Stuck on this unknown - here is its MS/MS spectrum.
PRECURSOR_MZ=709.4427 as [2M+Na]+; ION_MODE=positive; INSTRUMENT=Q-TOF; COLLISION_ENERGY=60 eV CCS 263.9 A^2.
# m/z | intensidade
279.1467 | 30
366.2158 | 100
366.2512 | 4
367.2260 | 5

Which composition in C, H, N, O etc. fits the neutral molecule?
C20H29N3O2
Structure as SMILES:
CN(C)C(=O)CC1(O)CCCN(Cc2ccccc2C(C)(C)C#N)C1
Identify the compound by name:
2-(1-{[2-(1-cyano-1-methylethyl)phenyl]methyl}-3-hydroxypiperidin-3-yl)-N,N-dimethylacetamide
